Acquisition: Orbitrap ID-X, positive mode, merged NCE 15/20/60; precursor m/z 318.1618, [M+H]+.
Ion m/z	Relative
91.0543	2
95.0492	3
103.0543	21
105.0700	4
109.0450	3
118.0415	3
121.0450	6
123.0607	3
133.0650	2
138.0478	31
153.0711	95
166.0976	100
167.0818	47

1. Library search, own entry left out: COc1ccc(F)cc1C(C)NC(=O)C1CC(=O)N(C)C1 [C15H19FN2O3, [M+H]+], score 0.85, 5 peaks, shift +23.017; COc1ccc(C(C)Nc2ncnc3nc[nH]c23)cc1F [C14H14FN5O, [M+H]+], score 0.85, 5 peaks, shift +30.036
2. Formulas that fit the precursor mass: C10H20FN9S (-0.4 ppm), C19H24ClNO (-0.4 ppm), C17H20FN3O2 (+1.8 ppm); 14 CHNOPSFCl formulas within 5 ppm
3. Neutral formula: C17H20FN3O2
4. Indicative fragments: 109.0450 = fluorobenzyl, 91.0543 = benzyl/tropylium
5. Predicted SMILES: COc1ccc(C(C)NC(=O)c2cn3c(n2)CCCC3)cc1F
